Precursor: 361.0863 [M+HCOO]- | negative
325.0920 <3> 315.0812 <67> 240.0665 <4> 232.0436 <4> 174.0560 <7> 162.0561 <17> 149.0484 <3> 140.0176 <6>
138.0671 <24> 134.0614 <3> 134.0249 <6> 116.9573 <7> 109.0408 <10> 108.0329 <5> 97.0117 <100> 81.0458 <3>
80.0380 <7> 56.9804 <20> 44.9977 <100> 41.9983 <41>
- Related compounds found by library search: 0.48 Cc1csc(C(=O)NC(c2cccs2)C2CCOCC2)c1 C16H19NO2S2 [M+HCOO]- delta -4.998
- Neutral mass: 316.0882
- What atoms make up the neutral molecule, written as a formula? C16H16N2O3S
- Annotated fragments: 315.0812 C16H15N2O3S-; 97.0117 C5H5S-; 41.9983 CNO-
- Losses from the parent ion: CH2O2 (formic acid from the adduct) to 315.0812
- Which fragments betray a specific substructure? 41.9983 = cyanate
- Assigned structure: Cc1csc(C(=O)NCc2ccc(-c3c(C)noc3C)o2)c1
- MS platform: Orbitrap ID-X, MSn scans merged into one pseudo-MS2
- Energy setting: stepped or merged NCE 15/20/40/60
